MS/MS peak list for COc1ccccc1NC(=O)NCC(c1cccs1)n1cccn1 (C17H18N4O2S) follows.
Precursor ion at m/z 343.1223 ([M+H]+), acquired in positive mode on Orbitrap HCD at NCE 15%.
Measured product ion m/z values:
275.085   1000
126.037   597
124.075   406
220.054   154
152.016   146
69.045   141
343.122   22
